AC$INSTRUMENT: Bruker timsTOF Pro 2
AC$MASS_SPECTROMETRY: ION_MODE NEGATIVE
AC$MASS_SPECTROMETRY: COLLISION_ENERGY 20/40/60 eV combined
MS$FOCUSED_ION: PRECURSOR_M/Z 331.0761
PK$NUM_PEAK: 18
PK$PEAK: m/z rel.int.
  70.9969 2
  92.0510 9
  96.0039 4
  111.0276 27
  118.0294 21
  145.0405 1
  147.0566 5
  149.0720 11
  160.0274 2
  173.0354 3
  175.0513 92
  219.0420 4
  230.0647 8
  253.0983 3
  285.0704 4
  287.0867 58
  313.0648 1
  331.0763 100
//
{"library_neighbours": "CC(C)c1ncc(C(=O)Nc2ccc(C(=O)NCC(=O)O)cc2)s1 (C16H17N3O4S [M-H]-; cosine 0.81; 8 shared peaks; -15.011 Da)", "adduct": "[M-H]-", "formula": "C16H16N2O4S", "fragments": "287.0867 C15H15N2O2S-; 175.0513 C9H7N2O2-; 111.0276 C6H7S-", "neutral_losses": "CO2 (carbon dioxide) to 287.0867", "rdbe": "10", "name": "2-{[3-(4,5-dimethylthiophene-2-amido)phenyl]formamido}acetic acid", "smiles": "c1(C(=O)NCC(=O)O)cccc(NC(=O)c2cc(C)c(C)s2)c1"}
